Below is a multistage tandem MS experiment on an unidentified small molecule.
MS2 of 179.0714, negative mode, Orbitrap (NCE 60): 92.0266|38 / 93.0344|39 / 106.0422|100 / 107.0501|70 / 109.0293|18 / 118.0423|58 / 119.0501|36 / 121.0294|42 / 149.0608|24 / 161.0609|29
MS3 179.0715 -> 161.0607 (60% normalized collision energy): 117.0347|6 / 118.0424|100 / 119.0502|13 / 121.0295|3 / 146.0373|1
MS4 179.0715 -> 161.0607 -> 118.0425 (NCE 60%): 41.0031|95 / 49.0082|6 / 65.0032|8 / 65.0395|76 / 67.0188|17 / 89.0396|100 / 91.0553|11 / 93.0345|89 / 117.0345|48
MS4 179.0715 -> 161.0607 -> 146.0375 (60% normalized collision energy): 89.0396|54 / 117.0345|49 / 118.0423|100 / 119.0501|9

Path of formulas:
C10H11O3- -(H2O)-> C10H9O2- -(C2H3O)-> C8H6O-
C10H11O3- -(H2O)-> C10H9O2- -(CH3)-> C9H6O2-
Adduct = [M-H]-
Formula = C10H12O3
Class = Organooxygen compounds / Carbonyl compounds
Smiles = CC(=O)c1ccc(O)c(CCO)c1
